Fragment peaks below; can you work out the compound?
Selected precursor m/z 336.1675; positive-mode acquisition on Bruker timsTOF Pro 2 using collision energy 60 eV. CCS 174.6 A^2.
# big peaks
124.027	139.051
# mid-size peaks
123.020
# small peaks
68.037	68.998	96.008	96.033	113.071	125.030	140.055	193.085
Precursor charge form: [M+H]+. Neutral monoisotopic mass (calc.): 335.1594. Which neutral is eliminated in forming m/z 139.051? C9H15N3O2. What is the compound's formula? C15H21N5O4. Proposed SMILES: n1cc(C(=O)NC2COCC2Oc2cnn(CC)c2)c(OC)n1C.
